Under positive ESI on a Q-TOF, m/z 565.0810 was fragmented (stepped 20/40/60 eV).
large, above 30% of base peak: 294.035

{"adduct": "[2M+Na]+", "formula": "C12H8F3NO3"}
